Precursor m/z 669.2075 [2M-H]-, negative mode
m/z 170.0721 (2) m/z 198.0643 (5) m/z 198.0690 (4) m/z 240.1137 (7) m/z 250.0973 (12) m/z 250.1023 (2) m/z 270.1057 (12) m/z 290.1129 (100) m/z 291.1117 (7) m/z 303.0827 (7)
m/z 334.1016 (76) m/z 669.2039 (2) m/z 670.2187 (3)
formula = C16H15F2N3O3
fragments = 240.1137 C14H14N3O-
smiles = CC1C(C(=O)NCc2cccc(-n3ccc(C(=O)O)n3)c2)C1(F)F
instrument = Bruker timsTOF Pro 2
collision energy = 20/40/60 eV combined
ccs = 241.3
